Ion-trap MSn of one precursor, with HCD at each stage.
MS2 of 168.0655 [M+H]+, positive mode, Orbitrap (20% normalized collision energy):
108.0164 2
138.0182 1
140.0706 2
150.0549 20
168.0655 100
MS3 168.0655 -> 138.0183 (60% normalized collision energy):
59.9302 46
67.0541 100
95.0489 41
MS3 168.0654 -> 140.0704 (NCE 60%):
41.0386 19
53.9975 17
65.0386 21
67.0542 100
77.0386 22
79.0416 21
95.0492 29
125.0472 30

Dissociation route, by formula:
C8H10NO3+ -(C2H6)-> C6H4NO3+
C8H10NO3+ -(CO)-> C7H10NO2+
- Molecular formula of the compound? C8H9NO3
- Best-matching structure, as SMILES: CCc1c[nH]c(=O)c(C(=O)O)c1
